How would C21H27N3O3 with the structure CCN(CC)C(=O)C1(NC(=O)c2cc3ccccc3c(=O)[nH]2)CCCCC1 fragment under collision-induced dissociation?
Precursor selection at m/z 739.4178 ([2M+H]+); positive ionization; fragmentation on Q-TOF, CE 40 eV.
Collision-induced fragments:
Large [over 30%] at m/z 297.124 [C17H17N2O3+], 269.128 [C16H17N2O2+], 74.097 [C4H12N+].
